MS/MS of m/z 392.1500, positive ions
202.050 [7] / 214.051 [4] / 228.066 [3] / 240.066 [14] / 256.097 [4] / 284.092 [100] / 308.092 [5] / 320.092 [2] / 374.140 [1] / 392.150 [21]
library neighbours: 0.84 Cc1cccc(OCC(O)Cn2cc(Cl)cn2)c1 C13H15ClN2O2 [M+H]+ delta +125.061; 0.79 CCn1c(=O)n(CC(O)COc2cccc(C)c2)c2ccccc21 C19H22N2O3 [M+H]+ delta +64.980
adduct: [M+H]+
neutral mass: 391.1420
candidate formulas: C23H21NO5 (+1.9 ppm), C18H27F2NO2S2 (-6.1 ppm), C18H25Cl2F2N3 (+8.6 ppm); 118 CHNOPSFCl formulas within 10 ppm
formula: C23H21NO5
precursor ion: C23H22NO5+
smiles: COc1ccc(C2c3c(oc4ccccc4c3=O)C(=O)N2CC2CCCO2)cc1
instrument: Bruker timsTOF Pro 2
collision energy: 20 eV
ccs: 194.9
